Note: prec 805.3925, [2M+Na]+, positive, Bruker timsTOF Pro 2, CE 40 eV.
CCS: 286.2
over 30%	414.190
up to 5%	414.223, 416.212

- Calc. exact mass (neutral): 391.2008
- Formula: C22H25N5O2
